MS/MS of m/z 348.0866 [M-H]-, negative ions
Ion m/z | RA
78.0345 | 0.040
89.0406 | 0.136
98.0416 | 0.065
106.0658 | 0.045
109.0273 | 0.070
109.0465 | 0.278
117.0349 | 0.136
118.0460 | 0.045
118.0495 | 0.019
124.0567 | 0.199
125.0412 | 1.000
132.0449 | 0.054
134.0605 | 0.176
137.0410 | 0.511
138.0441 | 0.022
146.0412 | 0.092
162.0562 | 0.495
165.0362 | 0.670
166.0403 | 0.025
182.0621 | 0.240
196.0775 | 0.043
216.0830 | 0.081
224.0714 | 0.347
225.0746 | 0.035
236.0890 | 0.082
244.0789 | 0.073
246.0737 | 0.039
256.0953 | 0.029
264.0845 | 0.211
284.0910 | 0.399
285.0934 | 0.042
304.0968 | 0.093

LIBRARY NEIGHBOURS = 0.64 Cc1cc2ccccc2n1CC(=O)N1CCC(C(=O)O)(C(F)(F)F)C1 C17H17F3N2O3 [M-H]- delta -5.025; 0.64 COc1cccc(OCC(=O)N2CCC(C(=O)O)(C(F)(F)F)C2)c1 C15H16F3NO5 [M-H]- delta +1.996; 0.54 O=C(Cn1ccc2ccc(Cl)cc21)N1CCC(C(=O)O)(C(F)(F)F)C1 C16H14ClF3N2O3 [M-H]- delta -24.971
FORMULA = C15H15F4NO4
PRECURSOR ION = C15H14F4NO4-
FRAGMENTS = 165.0362 C9H6FO2-, 162.0562 C9H8NO2-, 137.0410 C8H6FO-, 125.0412 C7H6FO-, 109.0465 C4H7F2O-
SMILES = N1(C(=O)COc2cc(C)ccc2F)CCC(C(=O)O)(C(F)(F)F)C1
INSTRUMENT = Bruker timsTOF Pro 2
COLLISION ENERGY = stepped 20/40/60 eV
CCS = 169.0
